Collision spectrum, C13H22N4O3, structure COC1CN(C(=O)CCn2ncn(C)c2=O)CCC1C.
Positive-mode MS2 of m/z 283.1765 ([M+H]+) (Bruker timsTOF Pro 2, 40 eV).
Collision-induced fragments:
strong (>30%): 100.0507 [C3H6N3O+] 112.0507 [C4H6N3O+]
medium (5-30%): 98.0967 [C6H12N+] 152.1073 [C9H14NO+] 154.0619 [C6H8N3O2+]
weak (<5%): 130.1239 [C7H16NO+]
